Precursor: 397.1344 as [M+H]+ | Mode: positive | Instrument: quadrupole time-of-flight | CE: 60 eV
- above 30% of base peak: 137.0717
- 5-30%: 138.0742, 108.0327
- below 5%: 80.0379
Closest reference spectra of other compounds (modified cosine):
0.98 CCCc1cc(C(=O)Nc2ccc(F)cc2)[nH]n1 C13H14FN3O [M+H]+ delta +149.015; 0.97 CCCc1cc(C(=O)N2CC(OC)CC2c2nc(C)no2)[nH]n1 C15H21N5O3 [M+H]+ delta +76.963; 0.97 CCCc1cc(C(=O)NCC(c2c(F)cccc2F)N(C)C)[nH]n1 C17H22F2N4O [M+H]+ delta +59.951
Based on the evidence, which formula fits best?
C17H21FN4O4S
Write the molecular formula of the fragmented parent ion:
C17H22FN4O4S+
Which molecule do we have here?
N-[4-fluoro-3-(morpholine-4-sulfonyl)phenyl]-3-propyl-1H-pyrazole-5-carboxamide
Deduced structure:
CCCc1cc(C(=O)Nc2ccc(F)c(S(=O)(=O)N3CCOCC3)c2)[nH]n1
